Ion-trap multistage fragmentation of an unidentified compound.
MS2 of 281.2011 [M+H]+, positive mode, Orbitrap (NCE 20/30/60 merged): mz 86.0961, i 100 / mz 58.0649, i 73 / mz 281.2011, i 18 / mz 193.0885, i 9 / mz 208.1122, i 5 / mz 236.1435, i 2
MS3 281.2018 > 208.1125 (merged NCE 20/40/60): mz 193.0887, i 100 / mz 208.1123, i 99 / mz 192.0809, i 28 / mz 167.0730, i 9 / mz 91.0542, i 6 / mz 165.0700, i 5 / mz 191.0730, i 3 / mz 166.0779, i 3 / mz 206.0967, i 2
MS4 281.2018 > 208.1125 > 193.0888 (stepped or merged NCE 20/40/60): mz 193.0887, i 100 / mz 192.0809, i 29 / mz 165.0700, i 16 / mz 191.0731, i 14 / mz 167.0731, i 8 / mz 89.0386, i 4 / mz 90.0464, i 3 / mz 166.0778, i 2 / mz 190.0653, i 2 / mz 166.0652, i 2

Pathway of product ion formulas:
C19H25N2+ -(C4H11N)-> C15H14N+ -(CH3)-> C14H11N+
1. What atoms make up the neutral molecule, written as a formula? C19H24N2
2. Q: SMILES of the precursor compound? CN(C)CCCN1c2ccccc2CCc2ccccc21
3. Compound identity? imipramine
